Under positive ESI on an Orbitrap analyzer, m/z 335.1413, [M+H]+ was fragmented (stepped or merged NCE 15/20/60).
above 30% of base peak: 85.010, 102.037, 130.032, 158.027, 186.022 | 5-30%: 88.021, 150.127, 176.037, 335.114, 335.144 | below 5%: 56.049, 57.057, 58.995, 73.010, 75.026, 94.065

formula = C17H22N2O3S
smiles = CCCCc1ccc(NC(=O)CN2C(=O)CSC(C)C2=O)cc1
